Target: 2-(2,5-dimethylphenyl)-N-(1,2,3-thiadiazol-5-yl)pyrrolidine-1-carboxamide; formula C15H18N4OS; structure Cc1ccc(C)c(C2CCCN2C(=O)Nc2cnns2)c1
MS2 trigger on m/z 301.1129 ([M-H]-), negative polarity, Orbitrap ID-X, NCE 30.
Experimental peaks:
41.9983[0.42] CNO-,57.9755[0.14],70.9834[1.00],71.9912[0.05],99.0023[0.06],99.9864[0.03],114.9973[0.02],273.1080[0.03]
